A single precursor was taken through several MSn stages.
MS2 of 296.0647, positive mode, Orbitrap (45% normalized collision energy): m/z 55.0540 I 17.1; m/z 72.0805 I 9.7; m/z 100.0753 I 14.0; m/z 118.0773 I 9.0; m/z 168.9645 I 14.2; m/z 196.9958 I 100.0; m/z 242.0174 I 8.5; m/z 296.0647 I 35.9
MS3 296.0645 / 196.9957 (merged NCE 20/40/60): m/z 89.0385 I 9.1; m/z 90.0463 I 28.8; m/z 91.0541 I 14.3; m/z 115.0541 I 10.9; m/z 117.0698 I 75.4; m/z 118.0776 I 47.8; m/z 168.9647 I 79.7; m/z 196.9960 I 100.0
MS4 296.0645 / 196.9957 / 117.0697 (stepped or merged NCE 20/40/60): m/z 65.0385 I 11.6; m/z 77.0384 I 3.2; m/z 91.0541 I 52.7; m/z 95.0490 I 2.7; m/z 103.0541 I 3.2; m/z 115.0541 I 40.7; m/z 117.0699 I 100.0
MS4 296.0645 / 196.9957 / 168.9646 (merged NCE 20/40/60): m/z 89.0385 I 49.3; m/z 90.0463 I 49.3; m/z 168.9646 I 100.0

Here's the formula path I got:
C14H19BrNO+, minus C5H9NO gives C9H10Br+, minus BrH gives C9H9+
C14H19BrNO+, minus C5H9NO gives C9H10Br+, minus C2H4 gives C7H6Br+
Which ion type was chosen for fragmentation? [M+H]+
Formula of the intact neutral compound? C14H18BrNO
Compound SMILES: CC1(C)COC(C(C)(C)c2ccc(Br)cc2)=N1
